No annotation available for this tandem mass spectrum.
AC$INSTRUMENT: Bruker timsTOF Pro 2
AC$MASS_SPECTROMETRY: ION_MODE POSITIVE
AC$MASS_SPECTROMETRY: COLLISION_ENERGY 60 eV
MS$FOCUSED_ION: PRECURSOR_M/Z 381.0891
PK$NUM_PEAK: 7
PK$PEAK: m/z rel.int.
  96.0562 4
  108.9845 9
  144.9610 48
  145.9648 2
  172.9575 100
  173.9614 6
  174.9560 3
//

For [M+H]+ the neutral molecule weighs 381.0891 - 1.0073 = 380.0818.
Mass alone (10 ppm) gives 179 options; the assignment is C17H18Cl2N4O2, error +3.0 ppm, RDBE 10.
Fragment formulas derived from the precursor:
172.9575 C7H3Cl2O+, loss of C10H16N4O
144.9610 C6H3Cl2+, loss of C11H16N4O2
108.9845 C6H2Cl+, loss of C11H17ClN4O2
96.0562 C4H6N3+, loss of C13H13Cl2NO2
Substructures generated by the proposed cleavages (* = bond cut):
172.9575 *C(=O)c1cc(Cl)ccc1Cl
144.9610 *c1cc(Cl)ccc1Cl
The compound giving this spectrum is N-{3-[1-(2,5-dichlorobenzoyl)piperidin-3-yl]-1H-pyrazol-4-yl}acetamide, C17H18Cl2N4O2, SMILES CC(=O)Nc1c[nH]nc1C1CCCN(C(=O)c2cc(Cl)ccc2Cl)C1.
